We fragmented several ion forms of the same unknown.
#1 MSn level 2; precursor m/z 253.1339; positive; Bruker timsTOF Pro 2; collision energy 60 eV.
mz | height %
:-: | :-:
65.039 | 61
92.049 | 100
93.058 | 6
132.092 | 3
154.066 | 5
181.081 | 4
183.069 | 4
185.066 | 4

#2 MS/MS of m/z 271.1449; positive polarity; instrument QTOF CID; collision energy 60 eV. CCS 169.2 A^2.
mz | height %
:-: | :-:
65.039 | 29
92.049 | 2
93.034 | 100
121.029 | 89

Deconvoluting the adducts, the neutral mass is 270.1372 from 253.1339 as [M+H-H2O]+, 270.1376 from 271.1449 as [M+H]+.
Question: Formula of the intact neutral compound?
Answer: C16H18N2O2
Question: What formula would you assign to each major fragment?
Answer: from the [M+H]+ precursor, 121.029 C7H5O2+, 93.034 C6H5O+, 65.039 C5H5+
Question: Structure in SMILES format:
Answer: CC(C)Oc1ccc(C(=O)NCc2ccccn2)cc1
Question: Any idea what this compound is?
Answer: 4-(propan-2-yloxy)-N-[(pyridin-2-yl)methyl]benzamide
